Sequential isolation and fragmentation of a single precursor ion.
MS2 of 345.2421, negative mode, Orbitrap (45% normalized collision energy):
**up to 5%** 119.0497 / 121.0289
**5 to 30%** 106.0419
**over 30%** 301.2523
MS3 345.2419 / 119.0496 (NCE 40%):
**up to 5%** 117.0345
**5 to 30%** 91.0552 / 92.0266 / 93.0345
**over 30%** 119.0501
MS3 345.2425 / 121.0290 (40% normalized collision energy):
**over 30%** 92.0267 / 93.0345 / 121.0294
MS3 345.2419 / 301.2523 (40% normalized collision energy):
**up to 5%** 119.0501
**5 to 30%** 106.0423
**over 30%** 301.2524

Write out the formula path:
C22H33O3-, minus C14H26O2 gives C8H7O-
C22H33O3-, minus C15H28O gives C7H5O2-
C22H33O3-, minus CO2 gives C21H33O-
Adduct	[M-H]-
Formula	C22H34O3
Np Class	Polyketides; Aromatic polyketides
Smiles	CCCCCCC=CCCCCCCCc1cccc(O)c1C(=O)O
Name	Ginkgolic acid
Main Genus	Ginkgo
